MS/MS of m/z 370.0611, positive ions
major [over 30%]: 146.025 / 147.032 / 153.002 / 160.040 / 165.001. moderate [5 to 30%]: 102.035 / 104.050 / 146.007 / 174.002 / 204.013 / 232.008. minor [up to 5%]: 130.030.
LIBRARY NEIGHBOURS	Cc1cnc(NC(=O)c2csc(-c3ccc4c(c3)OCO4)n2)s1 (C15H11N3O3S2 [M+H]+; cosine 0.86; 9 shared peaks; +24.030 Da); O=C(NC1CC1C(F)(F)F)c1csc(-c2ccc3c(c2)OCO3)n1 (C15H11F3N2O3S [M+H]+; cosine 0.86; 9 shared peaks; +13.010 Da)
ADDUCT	[M+H]+
CANDIDATE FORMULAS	C16H11N5O4S (+1.8 ppm), C14H16N3O5PS (-2.7 ppm), C21H8FN3O3 (-3.1 ppm), C9H5F6N9O (+4.6 ppm); 149 CHNOPSFCl formulas within 10 ppm
FORMULA	C16H11N5O4S
FRAGMENTS	204.013 C10H6NO2S+, 174.002 C9H4NOS+, 146.007 C8H4NS+
SMILES	n1c(-c2nc(Cc3noc(C)n3)no2)csc1-c1ccc2c(c1)OCO2
NAME	5-[2-(1,3-dioxaindan-5-yl)-1,3-thiazol-4-yl]-3-[(5-methyl-1,2,4-oxadiazol-3-yl)methyl]-1,2,4-oxadiazole
INSTRUMENT	Bruker timsTOF Pro 2
COLLISION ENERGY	60 eV
CCS	186.4
